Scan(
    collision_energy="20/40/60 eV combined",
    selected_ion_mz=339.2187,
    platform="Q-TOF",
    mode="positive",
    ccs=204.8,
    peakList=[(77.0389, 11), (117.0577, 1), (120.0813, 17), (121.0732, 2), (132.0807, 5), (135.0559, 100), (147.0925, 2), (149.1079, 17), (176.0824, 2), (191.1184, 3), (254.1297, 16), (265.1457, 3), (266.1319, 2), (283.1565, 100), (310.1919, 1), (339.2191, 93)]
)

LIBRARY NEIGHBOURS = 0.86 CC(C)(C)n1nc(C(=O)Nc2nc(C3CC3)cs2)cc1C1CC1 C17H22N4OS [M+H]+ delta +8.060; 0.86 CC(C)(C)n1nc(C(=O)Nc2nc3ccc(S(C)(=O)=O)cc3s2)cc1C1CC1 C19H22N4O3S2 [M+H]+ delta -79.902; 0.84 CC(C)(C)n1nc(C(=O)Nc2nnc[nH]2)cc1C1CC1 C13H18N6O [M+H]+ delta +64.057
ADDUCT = [M+H]+
FORMULA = C20H26N4O
PRECURSOR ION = C20H27N4O+
FRAGMENTS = 283.1565 C16H19N4O+, 135.0559 C7H7N2O+, 120.0813 C8H10N+
DIAGNOSTIC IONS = 77.0389 = phenyl
SMILES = CC(C)(C)n1nc(C(=O)Nc2ccc3c(c2)CNCC3)cc1C1CC1
